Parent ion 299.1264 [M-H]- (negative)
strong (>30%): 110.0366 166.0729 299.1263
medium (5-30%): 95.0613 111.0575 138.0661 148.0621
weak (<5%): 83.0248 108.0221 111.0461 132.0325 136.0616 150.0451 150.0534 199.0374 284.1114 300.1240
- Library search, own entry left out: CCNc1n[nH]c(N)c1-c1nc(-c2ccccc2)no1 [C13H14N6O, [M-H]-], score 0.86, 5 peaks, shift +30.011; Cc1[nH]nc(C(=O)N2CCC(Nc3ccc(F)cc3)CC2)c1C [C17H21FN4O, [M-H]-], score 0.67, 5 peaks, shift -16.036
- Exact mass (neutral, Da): 300.1335
- Candidate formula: C14H16N6O2
- Seeing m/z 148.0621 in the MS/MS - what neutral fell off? C8H9NO2
- Moieties: methoxy; benzene ring; pyrazole
- SMILES: CCNc1n[nH]c(N)c1-c1nc(-c2ccc(OC)cc2)no1
- Title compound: N3-ethyl-4-[3-(4-methoxyphenyl)-1,2,4-oxadiazol-5-yl]-1H-pyrazole-3,5-diamine
- Which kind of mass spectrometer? Bruker timsTOF Pro 2
- Which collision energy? 20/40/60 eV combined
- Collision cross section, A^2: 177.7
